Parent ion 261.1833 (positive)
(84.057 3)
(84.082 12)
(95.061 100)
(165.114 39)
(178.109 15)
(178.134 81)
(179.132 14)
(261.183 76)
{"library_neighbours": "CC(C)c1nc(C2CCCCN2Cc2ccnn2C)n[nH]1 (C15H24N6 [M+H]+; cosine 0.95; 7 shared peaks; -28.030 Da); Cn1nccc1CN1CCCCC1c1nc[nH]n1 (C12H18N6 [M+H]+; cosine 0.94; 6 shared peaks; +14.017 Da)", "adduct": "[M+H]+", "candidate_formulas": "C12H25ClN4 (-2.9 ppm), C13H20N6 (+4.1 ppm), C17H24O2 (-6.2 ppm), C12H24N2O4 (+9.3 ppm); 7 CHNOPSFCl formulas within 10 ppm", "formula": "C13H20N6", "fragments": "178.134 C10H16N3+; 165.114 C8H13N4+; 95.061 C5H7N2+", "smiles": "Cc1nc(C2CCCCN2Cc2ccnn2C)n[nH]1", "instrument": "Bruker timsTOF Pro 2", "collision_energy": "20 eV"}
